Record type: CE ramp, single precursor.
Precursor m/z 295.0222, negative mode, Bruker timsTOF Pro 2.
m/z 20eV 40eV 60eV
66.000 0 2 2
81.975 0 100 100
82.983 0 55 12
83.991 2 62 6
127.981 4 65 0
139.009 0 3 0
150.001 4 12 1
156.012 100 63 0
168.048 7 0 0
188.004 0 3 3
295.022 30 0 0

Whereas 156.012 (C6H6NO2S-) is the most intense fragment under gentle conditions, 81.975 (C3NS-) prevails under harsh ones.
- What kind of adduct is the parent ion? [M-H]-
- What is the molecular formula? C12H12N2O3S2
- Resolved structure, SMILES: CCOC(=O)c1csc(CNC(=O)c2ccsc2)n1
